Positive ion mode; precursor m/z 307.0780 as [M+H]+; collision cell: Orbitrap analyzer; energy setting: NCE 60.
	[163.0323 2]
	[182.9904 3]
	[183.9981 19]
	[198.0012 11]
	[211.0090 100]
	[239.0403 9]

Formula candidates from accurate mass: C8H14ClF3N4O3 (+0.2 ppm), C14H15ClN4S (+0.4 ppm), C17H8F2N4 (-3.2 ppm), C8H16F2N2O6S (+3.3 ppm), C8H19FN2O5S2 (-4.0 ppm); 33 CHNOPSFCl formulas within 5 ppm. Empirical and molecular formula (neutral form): C14H15ClN4S. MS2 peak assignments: 211.0090 C9H8ClN2S+, 198.0012 C8H7ClN2S+, 183.9981 C8H7ClNS+. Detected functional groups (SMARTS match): benzene ring, imidazole, thiazole, aryl chloride. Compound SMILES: Cc1cc(Cl)cc2sc(NCCCn3ccnc3)nc12.
